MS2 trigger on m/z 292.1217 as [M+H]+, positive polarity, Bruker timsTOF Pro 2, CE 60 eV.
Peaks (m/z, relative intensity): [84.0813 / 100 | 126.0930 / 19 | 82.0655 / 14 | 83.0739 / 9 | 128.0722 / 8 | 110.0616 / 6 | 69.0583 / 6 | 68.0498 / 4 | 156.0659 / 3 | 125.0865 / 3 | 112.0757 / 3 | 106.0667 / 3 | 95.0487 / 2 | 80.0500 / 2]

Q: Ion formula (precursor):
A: C12H22NO5S+
Q: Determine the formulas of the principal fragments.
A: 128.0722 C6H10NO2+, 126.0930 C7H12NO+, 110.0616 C6H8NO+, 84.0813 C5H10N+, 83.0739 C5H9N+, 82.0655 C5H8N+, 69.0583 C4H7N+, 68.0498 C4H6N+
Q: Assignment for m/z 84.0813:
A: C5H10N+
Q: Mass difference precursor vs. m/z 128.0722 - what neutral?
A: C6H12O3S
Q: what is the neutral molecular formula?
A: C12H21NO5S
Q: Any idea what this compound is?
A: 3-methyl-1-[2-(2-methylpropanesulfonyl)acetyl]pyrrolidine-3-carboxylic acid
Q: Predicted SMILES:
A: CC(C)CS(=O)(=O)CC(=O)N1CCC(C)(C(=O)O)C1
